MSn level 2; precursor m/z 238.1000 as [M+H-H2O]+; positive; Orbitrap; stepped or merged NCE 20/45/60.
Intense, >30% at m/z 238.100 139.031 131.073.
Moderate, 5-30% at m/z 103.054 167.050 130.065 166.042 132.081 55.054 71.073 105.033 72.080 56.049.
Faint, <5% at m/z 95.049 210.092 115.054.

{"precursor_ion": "C13H17ClNO+", "fragments": "166.042 C9H9ClN+, 139.031 C8H8Cl+, 131.073 C9H9N+, 130.065 C9H8N+, 103.054 C8H7+", "formula": "C13H18ClNO2", "name": "Radafaxine", "smiles": "CC1NC(C)(C)COC1(O)c1cccc(Cl)c1"}
